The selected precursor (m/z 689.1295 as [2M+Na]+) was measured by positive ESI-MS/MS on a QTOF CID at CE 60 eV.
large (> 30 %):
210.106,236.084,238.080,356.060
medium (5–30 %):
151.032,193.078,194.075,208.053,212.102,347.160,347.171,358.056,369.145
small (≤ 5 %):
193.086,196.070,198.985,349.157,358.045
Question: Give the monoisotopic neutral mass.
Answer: 333.0705
Question: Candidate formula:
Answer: C13H19NO5S2
Question: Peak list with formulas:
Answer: 356.060 C13H19NNaO5S2+
Question: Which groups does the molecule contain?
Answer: carboxylic acid, sulfonamide, morpholine, thiophene
Question: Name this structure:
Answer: 4-[(3,5-dimethylthiophen-2-yl)sulfonyl]-6,6-dimethylmorpholine-3-carboxylic acid
Question: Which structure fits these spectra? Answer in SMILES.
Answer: C1(C(=O)O)COC(C)(C)CN1S(=O)(=O)c1sc(C)cc1C
